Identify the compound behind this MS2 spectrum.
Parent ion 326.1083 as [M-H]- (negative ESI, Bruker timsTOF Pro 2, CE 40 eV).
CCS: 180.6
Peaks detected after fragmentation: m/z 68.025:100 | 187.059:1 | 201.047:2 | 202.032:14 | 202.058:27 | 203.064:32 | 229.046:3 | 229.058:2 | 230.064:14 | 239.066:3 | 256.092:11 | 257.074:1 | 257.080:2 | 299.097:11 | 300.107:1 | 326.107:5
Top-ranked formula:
C16H17N5OS
Identify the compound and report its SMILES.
O=C(CCn1cncn1)Nc1nc2c3c(ccc2s1)CCCC3
Identified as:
N-{6H,7H,8H,9H-naphtho[1,2-d][1,3]thiazol-2-yl}-3-(1H-1,2,4-triazol-1-yl)propanamide
